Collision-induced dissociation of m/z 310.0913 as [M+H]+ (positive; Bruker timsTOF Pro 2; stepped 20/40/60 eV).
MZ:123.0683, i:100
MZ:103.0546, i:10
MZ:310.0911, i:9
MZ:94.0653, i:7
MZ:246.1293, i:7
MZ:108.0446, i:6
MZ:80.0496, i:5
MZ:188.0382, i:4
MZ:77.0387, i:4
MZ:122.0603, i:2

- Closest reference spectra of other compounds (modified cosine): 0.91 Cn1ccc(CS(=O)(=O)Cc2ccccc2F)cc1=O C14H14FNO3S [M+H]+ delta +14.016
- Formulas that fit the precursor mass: C15H16FNO3S (+1.7 ppm), C10H19N3O4S2 (+7.5 ppm), C8H16F4N3O3P (-8.1 ppm); 46 CHNOPSFCl formulas within 10 ppm
- Neutral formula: C15H16FNO3S
- Count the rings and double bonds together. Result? 8
- Candidate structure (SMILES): CC(c1ccccc1F)S(=O)(=O)Cc1ccn(C)c(=O)c1
